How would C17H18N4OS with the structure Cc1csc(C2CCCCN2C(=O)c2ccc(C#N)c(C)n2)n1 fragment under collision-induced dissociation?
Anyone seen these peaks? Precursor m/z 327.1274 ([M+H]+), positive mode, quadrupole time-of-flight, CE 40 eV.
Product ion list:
strong, above 30% of base peak: 117.045 [C7H5N2+], 145.040 [C8H5N2O+]. medium, 5-30%: 100.022 [C4H6NS+], 112.022 [C5H6NS+], 137.030 [C7H7NS+], 138.038 [C7H8NS+], 151.045 [C8H9NS+], 166.069 [C9H12NS+], 214.098 [C12H12N3O+], 228.114 [C13H14N3O+]. weak, below 5%: 90.034 [C6H4N+], 196.087 [C12H10N3+].
CCS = 178.2
